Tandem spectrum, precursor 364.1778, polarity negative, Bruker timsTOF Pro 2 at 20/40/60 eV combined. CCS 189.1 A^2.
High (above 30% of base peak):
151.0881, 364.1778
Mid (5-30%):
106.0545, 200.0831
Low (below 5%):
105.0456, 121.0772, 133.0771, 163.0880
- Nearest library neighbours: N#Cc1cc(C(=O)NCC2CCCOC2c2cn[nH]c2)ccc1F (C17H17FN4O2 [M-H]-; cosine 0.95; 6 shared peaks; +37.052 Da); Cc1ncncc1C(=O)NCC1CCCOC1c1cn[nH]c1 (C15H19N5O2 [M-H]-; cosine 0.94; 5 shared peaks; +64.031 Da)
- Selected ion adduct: [M-H]-
- Molecule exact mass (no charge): 365.1852
- Candidate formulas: C20H23N5O2 (-0.3 ppm), C12H27F4N5OS (-5.9 ppm), C11H26F3N5O5 (-9.7 ppm); 39 CHNOPSFCl formulas within 10 ppm
- Formula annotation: C20H23N5O2
- Connectivity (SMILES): O=C(NCC1CCCOC1c1cn[nH]c1)c1cccc(Cn2ccnc2)c1
- Proposed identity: rac-3-[(1H-imidazol-1-yl)methyl]-N-{[(2R,3S)-2-(1H-pyrazol-4-yl)oxan-3-yl]methyl}benzamide
